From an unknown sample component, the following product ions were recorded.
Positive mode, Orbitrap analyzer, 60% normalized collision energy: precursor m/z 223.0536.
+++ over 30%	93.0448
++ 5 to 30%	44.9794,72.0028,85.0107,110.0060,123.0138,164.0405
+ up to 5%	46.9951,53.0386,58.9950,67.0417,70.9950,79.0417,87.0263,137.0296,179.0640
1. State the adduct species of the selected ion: [M+H]+
2. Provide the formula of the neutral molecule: C10H10N2O2S
3. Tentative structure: c1(CC)nc(-n2cccc2)sc1C(=O)O
